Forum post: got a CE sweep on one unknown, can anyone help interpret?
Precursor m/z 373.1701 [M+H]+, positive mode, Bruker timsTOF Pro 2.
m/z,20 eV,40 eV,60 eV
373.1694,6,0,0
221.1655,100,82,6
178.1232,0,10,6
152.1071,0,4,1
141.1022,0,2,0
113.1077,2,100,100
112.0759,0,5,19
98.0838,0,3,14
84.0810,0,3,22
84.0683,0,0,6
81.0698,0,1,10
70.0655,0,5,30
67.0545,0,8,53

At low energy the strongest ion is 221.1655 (C13H21N2O+), but at high energy 113.1077 (C6H13N2+) outgrows it.
FORMULA: C19H24N4O2S
SMILES: CC(c1nc(-c2cccs2)no1)N1CCN(C(=O)CC2C=CCC2)CC1
